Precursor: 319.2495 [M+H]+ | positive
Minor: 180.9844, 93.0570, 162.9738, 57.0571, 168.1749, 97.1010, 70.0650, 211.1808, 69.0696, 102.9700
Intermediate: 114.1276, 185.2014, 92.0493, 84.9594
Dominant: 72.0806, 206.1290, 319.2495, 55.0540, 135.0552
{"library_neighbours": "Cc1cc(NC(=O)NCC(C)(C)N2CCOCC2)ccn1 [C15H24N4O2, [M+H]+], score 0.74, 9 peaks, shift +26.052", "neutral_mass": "318.2420", "candidate_formulas": "C18H30N4O (+0.8 ppm), C18H38S2 (+2.3 ppm), C15H31FN4O2 (-2.8 ppm); 5 CHNOPSFCl formulas within 5 ppm", "formula": "C18H30N4O", "fragments": "206.1290 C11H16N3O+; 135.0552 C7H7N2O+; 114.1276 C7H16N+; 72.0806 C4H10N+; 55.0540 C4H7+", "smiles": "CC1CC(C)CN(C(C)(C)CNC(=O)NCc2cccnc2)C1", "instrument": "Orbitrap ID-X", "collision_energy": "merged NCE 20/30/60"}
